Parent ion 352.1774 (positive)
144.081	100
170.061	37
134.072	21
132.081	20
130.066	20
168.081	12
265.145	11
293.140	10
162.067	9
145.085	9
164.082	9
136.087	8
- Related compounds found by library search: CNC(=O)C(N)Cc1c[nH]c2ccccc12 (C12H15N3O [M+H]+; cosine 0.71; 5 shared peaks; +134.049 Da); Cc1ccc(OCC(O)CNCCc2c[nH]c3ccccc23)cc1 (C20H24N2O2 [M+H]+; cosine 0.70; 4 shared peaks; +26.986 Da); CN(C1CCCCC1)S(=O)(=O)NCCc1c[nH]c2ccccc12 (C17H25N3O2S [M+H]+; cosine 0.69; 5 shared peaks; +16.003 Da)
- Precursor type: [M+H]+
- Candidate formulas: C13H26ClF4N3O (+0.2 ppm), C14H24F3N5S (-0.9 ppm), C19H21N5O2 (+1.7 ppm), C11H25N7O4S (+3.6 ppm), C11H26ClN9S (-5.5 ppm); 41 CHNOPSFCl formulas within 10 ppm
- What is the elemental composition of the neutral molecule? C19H21N5O2
- Tentative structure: CNC(=O)C1Cc2ccccc2CN1Cc1cc(-c2cnn(C)c2)no1
- Which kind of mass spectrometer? Bruker timsTOF Pro 2
- Which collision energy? 40 eV
- CCS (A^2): 188.5
